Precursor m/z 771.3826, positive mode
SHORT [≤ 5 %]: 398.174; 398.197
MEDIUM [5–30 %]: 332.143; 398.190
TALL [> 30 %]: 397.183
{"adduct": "[2M+Na]+", "formula": "C19H26N4O4", "instrument": "Bruker timsTOF Pro 2", "collision_energy": "20/40/60 eV combined", "ccs": "282.1"}
